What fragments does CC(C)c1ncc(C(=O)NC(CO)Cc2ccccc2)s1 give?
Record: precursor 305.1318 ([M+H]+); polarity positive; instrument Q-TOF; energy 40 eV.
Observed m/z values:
质荷比|相对强度 (%)|归属
86.006|11|C3H4NS+
91.054|3|C7H7+
94.065|3|
95.073|3|
112.022|18|C5H6NS+
113.030|89|C5H7NS+
126.038|3|C6H8NS+
127.045|6|C6H9NS+
128.053|100|C6H10NS+
141.061|2|
154.032|2|C7H8NOS+
156.036|3|C6H8N2OS+
171.059|8|C7H11N2OS+
305.130|5|C16H21N2O2S+
